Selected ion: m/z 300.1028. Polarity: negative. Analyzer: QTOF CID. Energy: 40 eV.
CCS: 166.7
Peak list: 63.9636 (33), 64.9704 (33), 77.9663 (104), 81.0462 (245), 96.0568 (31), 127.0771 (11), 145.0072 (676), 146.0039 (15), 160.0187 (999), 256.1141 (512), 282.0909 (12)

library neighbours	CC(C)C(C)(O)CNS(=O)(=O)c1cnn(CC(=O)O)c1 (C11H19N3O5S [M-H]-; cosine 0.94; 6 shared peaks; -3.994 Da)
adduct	[M-H]-
candidate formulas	C12H19N3O4S (+1.5 ppm), C13H15N7S (-2.9 ppm), C12H22ClF2NOS (+7.3 ppm), C12H19F4NOS (-7.5 ppm); 43 CHNOPSFCl formulas within 10 ppm
formula	C12H19N3O4S
precursor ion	C12H18N3O4S-
rdbe	5
smiles	Cn1nccc1S(=O)(=O)N1CCCCC1CCC(=O)O
